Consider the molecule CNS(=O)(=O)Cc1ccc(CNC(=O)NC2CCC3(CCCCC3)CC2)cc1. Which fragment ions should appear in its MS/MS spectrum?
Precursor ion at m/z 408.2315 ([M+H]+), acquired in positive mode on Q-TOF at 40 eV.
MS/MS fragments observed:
strong, 30-100%: 120.082. medium, 5-30%: 313.229 198.059 163.088 146.061 95.087 93.071 91.055.
